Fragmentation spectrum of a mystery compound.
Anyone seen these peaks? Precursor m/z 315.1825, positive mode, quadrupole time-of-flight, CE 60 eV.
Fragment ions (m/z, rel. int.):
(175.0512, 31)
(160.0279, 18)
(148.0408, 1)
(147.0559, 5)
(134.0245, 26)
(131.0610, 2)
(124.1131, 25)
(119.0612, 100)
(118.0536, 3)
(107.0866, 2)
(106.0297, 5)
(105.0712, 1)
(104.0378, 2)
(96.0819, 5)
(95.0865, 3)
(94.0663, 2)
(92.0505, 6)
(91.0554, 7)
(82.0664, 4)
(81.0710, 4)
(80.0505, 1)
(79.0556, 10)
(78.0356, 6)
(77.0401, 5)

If [M+H]+ is correct, the neutral compound is 315.1825 - 1.0073 = 314.1752 Da.
Exam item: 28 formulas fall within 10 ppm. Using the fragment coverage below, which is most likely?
C14H23FN4O3 -0.6 ppm, 63%
C17H22N4O2 +3.0 ppm, 83%
C12H23ClN8 +5.7 ppm, 67%
C10H19FN10O +7.9 ppm, 66%
The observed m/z 148.0408 matches C8H6NO2+, which is contained in C17H22N4O2 and absent from C12H23ClN8.
Final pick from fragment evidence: C17H22N4O2, at +3.0 ppm, RDBE 9.
Key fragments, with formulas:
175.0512 C9H7N2O2+, loss of C8H16N2
160.0279 C8H4N2O2+, loss of C9H19N2
134.0245 C7H4NO2+, loss of C10H19N3
124.1131 C8H14N+, loss of C9H9N3O2
119.0612 C7H7N2+, loss of C10H16N2O2
92.0505 C6H6N+, loss of C11H17N3O2
91.0554 C7H7+, loss of C10H16N4O2
79.0556 C6H7+, loss of C11H16N4O2
78.0356 C5H4N+, loss of C12H19N3O2
Pieces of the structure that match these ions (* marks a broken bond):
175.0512 *C(=O)c1occc1-c1cnn(C)c1
160.0279 *C(=O)c1occc1-c1cnn(*)c1
124.1131 *C1CCC2(CC1)CC2N
Formula C17H22N4O2 - structure Cn1cc(-c2ccoc2C(=O)NC2CCC3(CC2)CC3N)cn1.
